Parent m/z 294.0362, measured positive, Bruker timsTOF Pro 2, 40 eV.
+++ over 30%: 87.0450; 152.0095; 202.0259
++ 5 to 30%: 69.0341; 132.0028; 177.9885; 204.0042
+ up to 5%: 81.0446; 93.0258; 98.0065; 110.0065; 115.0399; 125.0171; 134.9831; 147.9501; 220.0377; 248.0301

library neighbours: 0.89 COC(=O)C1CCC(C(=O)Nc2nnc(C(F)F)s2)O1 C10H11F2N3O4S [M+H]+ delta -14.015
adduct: [M+H]+
candidate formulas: C10H13FNO4PS (+0.8 ppm), C9H9F2N3O4S (+2.5 ppm), C11H8ClN5O3 (-9.0 ppm), C7H9ClFN7OS (+9.3 ppm); 61 CHNOPSFCl formulas within 10 ppm
formula: C9H9F2N3O4S
name: (2R,5S)-5-{[5-(difluoromethyl)-1,3,4-thiadiazol-2-yl]carbamoyl}oxolane-2-carboxylic acid
smiles: O=C(O)C1CCC(C(=O)Nc2nnc(C(F)F)s2)O1
